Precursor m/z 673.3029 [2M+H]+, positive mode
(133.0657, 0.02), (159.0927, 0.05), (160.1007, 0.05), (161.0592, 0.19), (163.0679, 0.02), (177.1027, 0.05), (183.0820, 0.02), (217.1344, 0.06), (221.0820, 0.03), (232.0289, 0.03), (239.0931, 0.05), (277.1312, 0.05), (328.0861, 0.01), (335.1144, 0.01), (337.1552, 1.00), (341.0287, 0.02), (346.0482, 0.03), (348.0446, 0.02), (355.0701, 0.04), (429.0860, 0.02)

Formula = C20H20N2O3
Precursor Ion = C40H41N4O6+
Rdbe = 12
Smiles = CN1C(=O)CCN(C(=O)c2ccccc2OC2CC2)c2ccccc21
Instrument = Bruker timsTOF Pro 2
Collision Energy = 20/40/60 eV combined
Ccs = 236.4
